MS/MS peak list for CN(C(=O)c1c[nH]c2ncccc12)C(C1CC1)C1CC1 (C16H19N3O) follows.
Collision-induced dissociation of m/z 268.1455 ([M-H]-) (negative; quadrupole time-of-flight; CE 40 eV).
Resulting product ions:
strong (>30%): 144.0327 [C8H4N2O-] 116.0376 [C7H4N2-]
medium (5-30%): 268.1474 [C16H18N3O-] 117.0469 [C7H5N2-]
weak (<5%): 172.0540 [C9H6N3O-] 115.0287
CCS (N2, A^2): 167.9
